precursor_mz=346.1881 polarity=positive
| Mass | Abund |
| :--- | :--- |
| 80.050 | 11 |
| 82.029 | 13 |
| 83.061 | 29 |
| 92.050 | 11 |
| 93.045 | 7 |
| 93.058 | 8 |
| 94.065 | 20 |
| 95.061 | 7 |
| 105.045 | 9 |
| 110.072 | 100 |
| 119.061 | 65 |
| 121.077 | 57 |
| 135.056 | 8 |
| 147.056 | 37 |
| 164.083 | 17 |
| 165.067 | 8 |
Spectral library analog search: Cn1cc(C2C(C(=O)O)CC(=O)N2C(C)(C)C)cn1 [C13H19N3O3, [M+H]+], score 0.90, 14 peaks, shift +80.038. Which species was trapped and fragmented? [M+H]+. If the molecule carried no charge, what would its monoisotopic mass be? 345.1801. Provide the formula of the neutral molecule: C17H23N5O3. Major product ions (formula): 121.077 C7H9N2+, 119.061 C7H7N2+, 110.072 C5H8N3+. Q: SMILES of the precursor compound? Cn1cc(C2C(C(=O)NCc3ccno3)CC(=O)N2C(C)(C)C)cn1. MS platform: Bruker timsTOF Pro 2. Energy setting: 60 eV. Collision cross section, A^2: 178.6.
